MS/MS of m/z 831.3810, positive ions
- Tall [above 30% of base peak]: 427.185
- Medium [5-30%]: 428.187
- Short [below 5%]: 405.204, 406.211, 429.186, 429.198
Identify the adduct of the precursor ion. [2M+Na]+. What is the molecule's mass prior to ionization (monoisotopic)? 404.1961. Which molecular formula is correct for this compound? C22H24N6O2. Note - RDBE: 14. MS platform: Bruker timsTOF Pro 2. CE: 60 eV. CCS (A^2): 274.9.
